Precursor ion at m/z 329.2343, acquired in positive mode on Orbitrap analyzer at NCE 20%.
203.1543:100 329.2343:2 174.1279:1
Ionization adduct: [M+H]+. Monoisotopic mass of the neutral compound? 328.2263. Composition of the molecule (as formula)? C19H28N4O. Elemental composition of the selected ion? C19H29N4O+. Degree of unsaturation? 8. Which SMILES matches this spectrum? CC(c1nc(C(C)(C)C)no1)N1CC(CN)C(c2ccccc2)C1.
